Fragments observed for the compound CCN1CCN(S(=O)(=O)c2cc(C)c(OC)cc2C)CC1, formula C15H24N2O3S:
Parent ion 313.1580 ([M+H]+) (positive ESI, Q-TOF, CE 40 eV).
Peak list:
   peak_mz   Relative
  151.0762       0.16
  135.0811       1.00
  113.1079       0.16
  105.0702       0.16
  103.0551       0.07
   99.0922       0.23
   91.0548       0.08
   72.0815       0.28
Ion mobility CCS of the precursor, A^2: 173.3
